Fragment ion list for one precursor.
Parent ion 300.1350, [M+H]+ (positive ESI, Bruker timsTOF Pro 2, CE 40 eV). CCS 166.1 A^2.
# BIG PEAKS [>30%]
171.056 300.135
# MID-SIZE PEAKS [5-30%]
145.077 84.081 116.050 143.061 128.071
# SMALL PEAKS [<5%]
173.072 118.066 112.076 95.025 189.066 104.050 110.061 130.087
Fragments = 171.056 C10H7N2O+, 145.077 C9H9N2+, 143.061 C9H7N2+, 128.071 C6H10NO2+, 84.081 C5H10N+
Formula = C16H17N3O3
Name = 1-(1-phenyl-1H-imidazole-5-carbonyl)piperidine-3-carboxylic acid
Smiles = O=C(O)C1CCCN(C(=O)c2cncn2-c2ccccc2)C1
